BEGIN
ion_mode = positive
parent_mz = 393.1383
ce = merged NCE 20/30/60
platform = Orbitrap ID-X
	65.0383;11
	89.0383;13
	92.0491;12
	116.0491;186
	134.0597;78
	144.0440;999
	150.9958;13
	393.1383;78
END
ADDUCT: [M+H]+
FORMULA: C21H20N4O2S
SMILES: O=C(c1cc2ccccn2c1)N1CCCC(Cc2nc(-c3ccsc3)no2)C1
